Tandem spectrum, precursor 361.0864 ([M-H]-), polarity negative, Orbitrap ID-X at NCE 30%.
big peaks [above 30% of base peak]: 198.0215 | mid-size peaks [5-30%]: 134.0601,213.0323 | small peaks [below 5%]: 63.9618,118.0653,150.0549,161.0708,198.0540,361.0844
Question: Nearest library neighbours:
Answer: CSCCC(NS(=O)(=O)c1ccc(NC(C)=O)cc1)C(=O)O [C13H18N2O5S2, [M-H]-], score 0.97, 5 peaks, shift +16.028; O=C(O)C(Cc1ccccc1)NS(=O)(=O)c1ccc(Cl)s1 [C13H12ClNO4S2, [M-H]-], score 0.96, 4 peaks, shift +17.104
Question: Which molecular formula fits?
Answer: C17H18N2O5S
Question: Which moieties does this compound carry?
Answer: carboxylic acid; amide; sulfonamide; benzene ring
Question: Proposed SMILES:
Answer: CC(=O)Nc1ccc(S(=O)(=O)NC(Cc2ccccc2)C(=O)O)cc1
